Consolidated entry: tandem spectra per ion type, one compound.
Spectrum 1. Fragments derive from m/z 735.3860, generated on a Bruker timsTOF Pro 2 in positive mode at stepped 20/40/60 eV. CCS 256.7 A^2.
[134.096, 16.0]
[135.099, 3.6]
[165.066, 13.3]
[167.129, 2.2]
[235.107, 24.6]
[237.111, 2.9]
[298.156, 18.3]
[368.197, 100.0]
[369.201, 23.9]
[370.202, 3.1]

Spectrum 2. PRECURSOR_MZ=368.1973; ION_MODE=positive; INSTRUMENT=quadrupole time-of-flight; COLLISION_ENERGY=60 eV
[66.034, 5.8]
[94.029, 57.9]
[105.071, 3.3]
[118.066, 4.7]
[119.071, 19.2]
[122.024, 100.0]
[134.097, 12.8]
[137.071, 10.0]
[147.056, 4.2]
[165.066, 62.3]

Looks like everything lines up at 367.1894 from 735.3860 as [2M+H]+; 367.1900 from 368.1973 as [M+H]+ neutral.
FORMULA: C21H25N3O3
FRAGMENTS: from the [2M+H]+ precursor, 368.197 C21H26N3O3+, 298.156 C17H20N3O2+, 235.107 C12H15N2O3+, 165.066 C8H9N2O2+, 134.096 C9H12N+
SMILES: CN1CCN(C(=O)c2ccnc(OC3CCOC3)c2)C(c2ccccc2)C1
